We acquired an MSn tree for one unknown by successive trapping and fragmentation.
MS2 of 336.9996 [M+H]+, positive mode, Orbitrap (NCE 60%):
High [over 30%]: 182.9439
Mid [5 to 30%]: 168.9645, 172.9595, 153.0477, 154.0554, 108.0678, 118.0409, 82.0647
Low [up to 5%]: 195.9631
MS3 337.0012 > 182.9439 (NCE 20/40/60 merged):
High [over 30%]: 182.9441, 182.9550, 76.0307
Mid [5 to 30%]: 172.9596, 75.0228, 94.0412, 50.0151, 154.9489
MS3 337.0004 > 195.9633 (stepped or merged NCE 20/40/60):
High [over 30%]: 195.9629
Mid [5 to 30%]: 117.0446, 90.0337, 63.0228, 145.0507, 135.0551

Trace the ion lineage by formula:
C14H14BrN2OS+ -(C7H10N2S)-> C7H4BrO+
1. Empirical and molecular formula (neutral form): C14H13BrN2OS
2. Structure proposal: Cc1cc(C)nc(SCC(=O)c2ccc(Br)cc2)n1
